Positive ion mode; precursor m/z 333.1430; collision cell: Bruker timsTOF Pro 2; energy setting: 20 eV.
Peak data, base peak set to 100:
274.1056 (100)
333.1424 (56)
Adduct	[M+H]+
Neutral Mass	332.1348
Candidate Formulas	C9H24N4O7S (-2.5 ppm), C15H19F3N2O3 (+2.8 ppm), C11H18F2N8S (+4.2 ppm), C10H20N8O3S (-6.6 ppm), C14H21FN2O6 (-8.0 ppm); 61 CHNOPSFCl formulas within 10 ppm
Formula	C15H19F3N2O3
Fragments	274.1056 C13H15F3NO2+
Smiles	CNC(=O)C1CCCN1CCOc1ccc(OC(F)(F)F)cc1
